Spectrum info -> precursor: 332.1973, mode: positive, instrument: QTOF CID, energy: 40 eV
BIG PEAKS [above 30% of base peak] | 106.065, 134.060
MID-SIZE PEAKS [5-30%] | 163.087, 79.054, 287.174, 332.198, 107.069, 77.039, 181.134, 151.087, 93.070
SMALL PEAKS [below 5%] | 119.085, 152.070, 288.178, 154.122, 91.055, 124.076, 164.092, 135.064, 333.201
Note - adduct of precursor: [M+H]+. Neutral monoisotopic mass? 331.1896. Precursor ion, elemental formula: C18H26N3O3+. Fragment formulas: 287.174 C17H23N2O2+, 181.134 C10H17N2O+, 163.087 C9H11N2O+, 151.087 C8H11N2O+, 134.060 C8H8NO+, 106.065 C7H8N+, 79.054 C6H7+, 77.039 C6H5+. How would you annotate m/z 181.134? C10H17N2O+. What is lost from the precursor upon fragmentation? CH3NO (formamide (or NH3 + CO)) to 287.174. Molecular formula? C18H25N3O3. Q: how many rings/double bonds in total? 8. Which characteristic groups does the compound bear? amide, pyridine, piperidine. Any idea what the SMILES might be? CCc1cccc(C(=O)N2CCC(C3CCC(C(N)=O)O3)CC2)n1. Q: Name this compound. (2R,5S)-5-[1-(6-ethylpyridine-2-carbonyl)piperidin-4-yl]oxolane-2-carboxamide.
